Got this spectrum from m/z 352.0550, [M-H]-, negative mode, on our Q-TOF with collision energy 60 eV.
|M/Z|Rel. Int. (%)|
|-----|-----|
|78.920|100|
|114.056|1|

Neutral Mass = 353.0627
Formula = C16H20BrNO3
Diagnostic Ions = 78.920 = bromide
Rdbe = 7
Groups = carboxylic acid; amide; benzene ring; pyrrolidine; aryl bromide
Smiles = CCC(Cc1ccccc1Br)C(=O)N1CCC(C(=O)O)C1
